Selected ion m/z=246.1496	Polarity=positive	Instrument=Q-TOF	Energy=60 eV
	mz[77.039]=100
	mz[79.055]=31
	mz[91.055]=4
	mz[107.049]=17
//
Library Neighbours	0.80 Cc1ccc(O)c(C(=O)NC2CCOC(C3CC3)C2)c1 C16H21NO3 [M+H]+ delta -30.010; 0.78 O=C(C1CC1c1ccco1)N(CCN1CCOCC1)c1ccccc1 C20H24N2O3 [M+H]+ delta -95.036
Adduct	[M+H]+
Candidate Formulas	C12H20FNO3 (-1.6 ppm), C15H19NO2 (+3.0 ppm), C10H20ClN5 (+6.5 ppm), C10H19F4NO (+8.3 ppm), C8H16FN7O (+9.3 ppm); 6 CHNOPSFCl formulas within 10 ppm
Formula	C15H19NO2
Precursor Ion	C15H20NO2+
Fragments	107.049 C7H7O+; 91.055 C7H7+; 79.055 C6H7+; 77.039 C6H5+
Smiles	C(C(=O)N1CCC(C=C)CC1)c1ccccc1O
